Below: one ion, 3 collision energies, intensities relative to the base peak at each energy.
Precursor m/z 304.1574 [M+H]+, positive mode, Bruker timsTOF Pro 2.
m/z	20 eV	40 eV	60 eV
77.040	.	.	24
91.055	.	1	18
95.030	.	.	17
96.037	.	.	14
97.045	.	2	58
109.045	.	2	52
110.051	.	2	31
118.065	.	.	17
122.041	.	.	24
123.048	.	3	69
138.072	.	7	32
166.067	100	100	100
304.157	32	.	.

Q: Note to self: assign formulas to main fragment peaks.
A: 166.067 C9H9FNO+; 138.072 C8H9FN+; 123.048 C7H6FN+; 122.041 C7H5FN+; 118.065 C8H8N+; 109.045 C7H6F+; 97.045 C6H6F+; 96.037 C6H5F+
Q: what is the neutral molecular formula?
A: C15H18FN5O
Q: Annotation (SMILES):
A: CN(C)c1ccc(C(=O)Nc2nnc(C)n2C2CC2)c(F)c1
